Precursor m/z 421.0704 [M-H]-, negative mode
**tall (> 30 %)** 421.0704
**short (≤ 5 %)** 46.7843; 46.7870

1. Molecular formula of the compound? C19H22N2O3S3
2. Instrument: Orbitrap ID-X
3. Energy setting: NCE 20
